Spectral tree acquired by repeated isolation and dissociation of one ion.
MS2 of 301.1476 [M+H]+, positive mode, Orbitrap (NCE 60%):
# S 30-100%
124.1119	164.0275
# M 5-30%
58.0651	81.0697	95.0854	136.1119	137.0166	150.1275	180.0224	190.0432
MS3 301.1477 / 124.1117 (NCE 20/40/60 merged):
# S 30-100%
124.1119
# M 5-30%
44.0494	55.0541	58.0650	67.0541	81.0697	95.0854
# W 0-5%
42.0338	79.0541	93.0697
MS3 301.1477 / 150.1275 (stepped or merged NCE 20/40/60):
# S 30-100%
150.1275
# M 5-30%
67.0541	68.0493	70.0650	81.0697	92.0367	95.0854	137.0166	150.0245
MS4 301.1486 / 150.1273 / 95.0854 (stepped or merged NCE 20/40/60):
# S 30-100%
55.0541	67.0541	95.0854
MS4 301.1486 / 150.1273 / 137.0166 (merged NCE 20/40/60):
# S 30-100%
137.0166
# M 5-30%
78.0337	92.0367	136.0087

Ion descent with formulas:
C16H21N4S+, minus C8H7N3S gives C8H14N+
C16H21N4S+, minus C6H5N3S gives C10H16N+, minus C3H5N gives C7H11+
FORMULA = C16H20N4S
SMILES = c1cc2sc(N3CC(N4CC5CCCC5C4)C3)nc2cn1
